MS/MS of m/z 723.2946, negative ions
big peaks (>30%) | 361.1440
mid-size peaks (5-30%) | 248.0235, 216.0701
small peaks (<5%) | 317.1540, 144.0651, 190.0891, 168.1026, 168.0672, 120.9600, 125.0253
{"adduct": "[2M-H]-", "neutral_mass": "362.1512", "formula": "C15H26N2O6S", "smiles": "CC1CCC(NS(=O)(=O)CC(=O)N2CCOC(CC(=O)O)C2)CC1", "name": "2-(4-{2-[(4-methylcyclohexyl)sulfamoyl]acetyl}morpholin-2-yl)acetic acid", "instrument": "Bruker timsTOF Pro 2", "collision_energy": "40 eV", "ccs": "253.6"}
